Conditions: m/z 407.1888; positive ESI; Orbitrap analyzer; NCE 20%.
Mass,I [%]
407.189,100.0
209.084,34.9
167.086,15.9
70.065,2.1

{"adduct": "[M+H]+", "formula": "C25H27ClN2O", "class": "Benzene and substituted derivatives / Diphenylmethanes", "smiles": "OC(CN1CCN(c2cccc(Cl)c2)CC1)C(c1ccccc1)c1ccccc1"}
